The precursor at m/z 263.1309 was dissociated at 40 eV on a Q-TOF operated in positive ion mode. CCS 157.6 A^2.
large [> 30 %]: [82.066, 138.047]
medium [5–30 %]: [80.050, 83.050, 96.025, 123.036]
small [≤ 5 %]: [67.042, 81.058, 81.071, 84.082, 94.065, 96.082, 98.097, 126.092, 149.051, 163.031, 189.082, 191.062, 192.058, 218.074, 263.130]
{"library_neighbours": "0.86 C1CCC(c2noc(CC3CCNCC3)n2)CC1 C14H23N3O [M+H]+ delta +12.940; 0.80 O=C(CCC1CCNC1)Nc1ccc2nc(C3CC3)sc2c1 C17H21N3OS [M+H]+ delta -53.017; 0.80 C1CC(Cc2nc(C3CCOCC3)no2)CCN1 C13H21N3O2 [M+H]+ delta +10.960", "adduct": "[M+H]+", "neutral_mass": "262.1230", "candidate_formulas": "C13H15FN4O (+2.4 ppm), C7H17F3N4O3 (-6.3 ppm), C16H14N4 (+6.8 ppm), C8H15F5N4 (+7.4 ppm), C12H19FO5 (+7.5 ppm); 15 CHNOPSFCl formulas within 10 ppm", "formula": "C13H15FN4O", "smiles": "Fc1ccc(-c2noc(CC3CCNCC3)n2)nc1"}
